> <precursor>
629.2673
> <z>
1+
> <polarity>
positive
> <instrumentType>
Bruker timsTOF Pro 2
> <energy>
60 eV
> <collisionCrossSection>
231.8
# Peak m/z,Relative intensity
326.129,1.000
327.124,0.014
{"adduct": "[2M+Na]+", "formula": "C16H18FN3O2"}
